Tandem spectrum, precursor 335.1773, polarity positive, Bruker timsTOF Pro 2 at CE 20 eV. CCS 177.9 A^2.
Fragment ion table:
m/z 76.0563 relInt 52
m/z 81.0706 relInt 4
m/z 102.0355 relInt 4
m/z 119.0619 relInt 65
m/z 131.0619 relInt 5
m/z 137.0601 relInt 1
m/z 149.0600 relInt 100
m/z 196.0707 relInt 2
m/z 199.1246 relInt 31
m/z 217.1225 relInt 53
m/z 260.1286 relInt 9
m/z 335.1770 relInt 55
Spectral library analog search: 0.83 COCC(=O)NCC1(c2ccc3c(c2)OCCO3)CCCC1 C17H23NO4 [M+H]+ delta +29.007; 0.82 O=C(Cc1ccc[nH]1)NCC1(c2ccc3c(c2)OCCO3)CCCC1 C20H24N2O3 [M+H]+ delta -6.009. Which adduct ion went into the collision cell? [M+H]+. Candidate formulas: C18H23FN2O3 (+2.3 ppm), C18H26N2O2S (-4.4 ppm), C16H23ClN6 (+8.2 ppm); 40 CHNOPSFCl formulas within 10 ppm. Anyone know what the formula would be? C18H23FN2O3. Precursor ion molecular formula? C18H24FN2O3+. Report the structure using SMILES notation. c12ccc(C3(CNC(=O)N4CC(F)C4)CCCC3)cc1OCCO2. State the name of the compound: N-{[1-(2,3-dihydro-1,4-benzodioxin-6-yl)cyclopentyl]methyl}-3-fluoroazetidine-1-carboxamide.
